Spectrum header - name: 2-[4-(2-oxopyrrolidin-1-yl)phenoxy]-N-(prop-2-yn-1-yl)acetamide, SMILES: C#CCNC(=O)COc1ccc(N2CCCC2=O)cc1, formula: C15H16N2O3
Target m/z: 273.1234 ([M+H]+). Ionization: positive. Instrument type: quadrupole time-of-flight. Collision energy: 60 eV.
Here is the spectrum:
#mz;norm. int. %;Annotation
122.0611;100;C7H8NO+
94.0421;25;C6H6O+
96.0451;17;C5H6NO+
77.0392;16;C6H5+
117.0569;15;C8H7N+
104.0494;13;C7H6N+
91.0546;11;C7H7+
97.0522;10;C5H7NO+
115.0536;9;C9H7+
78.0341;8;C5H4N+
93.0338;7;C6H5O+
103.0544;7;C8H7+
95.0497;6;C6H7O+
120.0459;6;C7H6NO+
160.0773;6;C10H10NO+
130.0665;5;C9H8N+
94.0650;5;C6H8N+
107.0499;4;C7H7O+
80.0494;4;C5H6N+
108.0468;3;C6H6NO+
